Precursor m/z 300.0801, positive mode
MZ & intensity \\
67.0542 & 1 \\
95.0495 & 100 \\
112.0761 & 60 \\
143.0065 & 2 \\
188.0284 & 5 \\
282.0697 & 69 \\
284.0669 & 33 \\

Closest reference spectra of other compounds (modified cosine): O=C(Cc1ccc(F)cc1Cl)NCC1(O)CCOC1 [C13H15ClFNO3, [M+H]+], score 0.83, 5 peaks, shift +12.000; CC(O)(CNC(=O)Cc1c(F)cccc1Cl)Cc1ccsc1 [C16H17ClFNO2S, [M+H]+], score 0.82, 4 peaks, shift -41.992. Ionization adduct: [M+H]+. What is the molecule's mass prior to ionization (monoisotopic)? 299.0724. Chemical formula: C14H15ClFNO3. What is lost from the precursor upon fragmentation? H2O (water) to 282.0697. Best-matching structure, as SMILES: O=C(Cc1ccc(F)cc1Cl)NC1CCCC1C(=O)O. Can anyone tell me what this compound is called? rac-(1R,2S)-2-[2-(2-chloro-4-fluorophenyl)acetamido]cyclopentane-1-carboxylic acid. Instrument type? Bruker timsTOF Pro 2. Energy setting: 20 eV. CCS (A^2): 162.5.
